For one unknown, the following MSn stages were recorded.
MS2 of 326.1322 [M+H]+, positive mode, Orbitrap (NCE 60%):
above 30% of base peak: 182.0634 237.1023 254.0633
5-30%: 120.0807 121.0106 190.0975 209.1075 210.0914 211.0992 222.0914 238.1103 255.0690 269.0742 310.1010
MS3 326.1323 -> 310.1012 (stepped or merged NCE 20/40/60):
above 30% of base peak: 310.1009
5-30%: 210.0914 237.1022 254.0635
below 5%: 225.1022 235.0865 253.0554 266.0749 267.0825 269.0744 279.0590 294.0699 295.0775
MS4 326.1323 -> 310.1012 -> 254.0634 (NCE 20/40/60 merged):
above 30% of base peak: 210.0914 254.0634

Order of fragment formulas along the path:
C18H20N3OS+ -(CH4)-> C17H16N3OS+ -(C2H4N2)-> C15H12NOS+
1. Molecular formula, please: C18H19N3OS
2. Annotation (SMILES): CNc1nc(-c2ccccc2)c(-c2ncc(C)c(OC)c2C)s1
